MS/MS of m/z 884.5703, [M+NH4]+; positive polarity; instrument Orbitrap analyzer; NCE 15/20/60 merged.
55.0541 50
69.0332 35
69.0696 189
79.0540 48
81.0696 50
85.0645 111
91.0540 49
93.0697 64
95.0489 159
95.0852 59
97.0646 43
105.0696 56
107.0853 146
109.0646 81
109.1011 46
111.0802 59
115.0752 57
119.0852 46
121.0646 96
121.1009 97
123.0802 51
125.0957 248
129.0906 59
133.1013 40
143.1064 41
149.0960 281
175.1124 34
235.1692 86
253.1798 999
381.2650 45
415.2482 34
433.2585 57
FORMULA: C47H78O14
NP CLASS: Polyketides; Polyethers; Polyether ionophores
NAME: Dianemycin
SMILES: COC1CCC(OC2CC(C3(C)CCC4(CC(O)C(C)C(C(C)C=C(C)C(=O)C(C)CC(C)C(=O)O)O4)O3)OC3(OC(C4OC(O)(CO)C(C)CC4C)CC3C)C2C)OC1C
MAIN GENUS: Streptomyces
